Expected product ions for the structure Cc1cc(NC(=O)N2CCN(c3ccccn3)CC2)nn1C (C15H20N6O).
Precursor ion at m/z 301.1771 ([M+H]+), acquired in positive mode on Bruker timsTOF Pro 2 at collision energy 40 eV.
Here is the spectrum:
strong (>30%): 138.0668 [C6H8N3O+] 121.0768 [C7H9N2+]
medium (5-30%): 164.1190 [C9H14N3+] 110.0718 [C5H8N3+]
weak (<5%): 78.0349 [C5H4N+] 147.0912 [C9H11N2+] 95.0609 [C5H7N2+]
